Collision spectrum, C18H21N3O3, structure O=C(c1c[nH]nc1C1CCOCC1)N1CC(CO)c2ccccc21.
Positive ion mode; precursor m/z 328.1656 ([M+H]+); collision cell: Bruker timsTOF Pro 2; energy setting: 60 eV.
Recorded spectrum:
high (above 30% of base peak): 77.0387, 79.0544, 80.0495, 106.0656, 109.0400, 117.0577, 118.0554, 132.0783, 133.0764
mid (5-30%): 107.0607, 116.0504, 130.0657
